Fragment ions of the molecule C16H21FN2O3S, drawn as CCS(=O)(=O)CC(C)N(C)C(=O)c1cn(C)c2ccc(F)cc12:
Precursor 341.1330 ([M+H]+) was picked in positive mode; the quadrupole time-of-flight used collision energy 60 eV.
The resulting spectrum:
strong (>30%): 176.0515 [C10H7FNO+] 148.0566 [C9H7FN+]
medium (5-30%): 101.0394 128.0503 121.0458 146.0408 [C9H5FN+]
weak (<5%): 75.0242 161.0284 [C6H9O3S+]
CCS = 175.8
